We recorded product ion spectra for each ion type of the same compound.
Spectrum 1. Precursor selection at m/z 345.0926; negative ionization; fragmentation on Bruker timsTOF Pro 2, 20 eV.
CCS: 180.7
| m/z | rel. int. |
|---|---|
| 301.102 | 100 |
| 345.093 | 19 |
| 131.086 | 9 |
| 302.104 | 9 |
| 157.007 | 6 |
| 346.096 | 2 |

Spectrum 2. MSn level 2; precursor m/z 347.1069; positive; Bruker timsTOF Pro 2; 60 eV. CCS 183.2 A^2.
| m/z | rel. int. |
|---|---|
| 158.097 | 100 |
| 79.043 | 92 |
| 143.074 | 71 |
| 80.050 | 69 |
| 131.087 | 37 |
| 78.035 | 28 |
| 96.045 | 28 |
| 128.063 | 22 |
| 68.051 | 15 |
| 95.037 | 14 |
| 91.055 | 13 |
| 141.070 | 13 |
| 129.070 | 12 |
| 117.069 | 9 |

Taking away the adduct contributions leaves 346.0999 from 345.0926 as [M-H]-; 346.0996 from 347.1069 as [M+H]+.
formula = C17H18N2O4S
fragments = from the [M+H]+ precursor, 158.097 C11H12N+; 143.074 C10H9N+; 131.087 C10H11+; 80.050 C5H6N+; 79.043 C5H5N+
smiles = Cc1cccc(C2CN(S(=O)(=O)c3cccnc3)CC2C(=O)O)c1
